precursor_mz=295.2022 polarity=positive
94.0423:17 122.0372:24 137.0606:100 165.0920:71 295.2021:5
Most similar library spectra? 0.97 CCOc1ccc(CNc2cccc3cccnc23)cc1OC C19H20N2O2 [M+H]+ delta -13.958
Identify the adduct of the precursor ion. [M+H]+
Which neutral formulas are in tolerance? C13H27FN2O4 (-1.9 ppm), C16H26N2O3 (+2.0 ppm), C15H31ClO3 (-4.2 ppm), C11H27ClN6O (+4.9 ppm), C16H29ClF2 (+7.9 ppm); 13 CHNOPSFCl formulas within 10 ppm
Formula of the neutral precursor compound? C16H26N2O3
Assign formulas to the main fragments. 165.0920 C10H13O2+; 137.0606 C8H9O2+; 122.0372 C7H6O2+
The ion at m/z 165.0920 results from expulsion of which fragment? C6H14N2O
RDB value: 5
Compound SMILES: CCOc1ccc(CNCC2CN(C)CCO2)cc1OC
Instrument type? Bruker timsTOF Pro 2
Collision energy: stepped 20/40/60 eV
Collision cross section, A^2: 163.8
